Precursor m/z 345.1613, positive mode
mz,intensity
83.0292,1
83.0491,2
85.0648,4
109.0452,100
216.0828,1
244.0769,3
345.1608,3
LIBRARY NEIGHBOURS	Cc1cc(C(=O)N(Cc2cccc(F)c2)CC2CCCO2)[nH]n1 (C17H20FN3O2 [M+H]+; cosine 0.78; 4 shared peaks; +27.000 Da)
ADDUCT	[M+H]+
FORMULA	C19H21FN2O3
FRAGMENTS	109.0452 C7H6F+; 85.0648 C5H9O+
DIAGNOSTIC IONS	109.0452 = fluorobenzyl
GROUPS	amide, benzene ring, aryl fluoride
SMILES	O=C(c1cc(C2CC2)on1)N(Cc1ccc(F)cc1)C1CCOCC1
NAME	5-cyclopropyl-N-[(4-fluorophenyl)methyl]-N-(oxan-4-yl)-1,2-oxazole-3-carboxamide
INSTRUMENT	Bruker timsTOF Pro 2
COLLISION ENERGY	20 eV
CCS	187.3
